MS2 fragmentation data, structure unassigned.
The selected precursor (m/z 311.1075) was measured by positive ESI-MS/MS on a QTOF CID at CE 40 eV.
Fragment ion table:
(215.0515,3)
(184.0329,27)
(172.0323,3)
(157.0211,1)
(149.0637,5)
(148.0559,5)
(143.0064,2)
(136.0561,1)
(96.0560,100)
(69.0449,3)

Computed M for [M+H]+: 311.1075 - 1.0073 = 310.1002
Formula: C14H16ClFN4O, +1.8 ppm, RDBE 8 (one of 54 candidates at 10 ppm).
Interpretation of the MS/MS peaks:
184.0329 C9H8ClFN+, loss of C5H9N3O
149.0637 C9H8FN+, loss of C5H9ClN3O
148.0559 C9H7FN+, loss of C5H10ClN3O
96.0560 C4H6N3+, loss of C10H11ClFNO
These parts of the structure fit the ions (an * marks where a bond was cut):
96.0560 *Cc1cnn(C)n1
The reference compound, Cn1ncc(CN2CCOC(c3ccc(F)cc3Cl)C2)n1, has the formula C14H16ClFN4O.
